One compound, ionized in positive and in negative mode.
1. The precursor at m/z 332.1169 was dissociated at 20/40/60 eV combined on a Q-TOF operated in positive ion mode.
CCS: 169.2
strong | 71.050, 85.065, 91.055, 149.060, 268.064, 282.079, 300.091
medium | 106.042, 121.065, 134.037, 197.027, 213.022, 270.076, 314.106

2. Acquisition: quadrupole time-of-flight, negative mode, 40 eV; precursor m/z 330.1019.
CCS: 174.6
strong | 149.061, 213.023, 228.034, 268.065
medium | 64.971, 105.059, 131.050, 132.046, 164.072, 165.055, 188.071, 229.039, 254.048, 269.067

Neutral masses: 331.1096 from 332.1169 as [M+H]+; 331.1092 from 330.1019 as [M-H]-.
FORMULA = C14H21NO6S
FRAGMENTS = from the [M-H]- precursor, 268.065 C12H14NO4S-; 228.034 C9H10NO4S-; 213.023 C9H9O4S-; 149.061 C9H9O2-; 64.971 HO2S-
SMILES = COCC(CCO)NS(=O)(=O)c1cccc(C(=O)OC)c1C
